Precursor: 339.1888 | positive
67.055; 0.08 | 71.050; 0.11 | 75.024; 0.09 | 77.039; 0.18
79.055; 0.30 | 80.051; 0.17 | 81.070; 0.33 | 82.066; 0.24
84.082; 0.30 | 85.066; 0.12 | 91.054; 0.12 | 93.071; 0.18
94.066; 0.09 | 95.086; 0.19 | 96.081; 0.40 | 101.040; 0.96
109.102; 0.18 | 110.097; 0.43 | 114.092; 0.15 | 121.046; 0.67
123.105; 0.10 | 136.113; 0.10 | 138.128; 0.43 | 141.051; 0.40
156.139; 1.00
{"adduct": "[M+H]+", "formula": "C18H24F2N2O2", "fragments": "156.139 C9H18NO+; 141.051 C8H7F2+; 138.128 C9H16N+; 110.097 C7H12N+; 96.081 C6H10N+", "diagnostic_ions": "84.082 = tetrahydropyridinium (piperidine type)", "smiles": "O=C(NCCc1cc(F)ccc1F)N1CCC(C2CCCO2)CC1", "name": "N-[2-(2,5-difluorophenyl)ethyl]-4-(oxolan-2-yl)piperidine-1-carboxamide", "instrument": "Bruker timsTOF Pro 2", "collision_energy": "60 eV", "ccs": "177.1"}
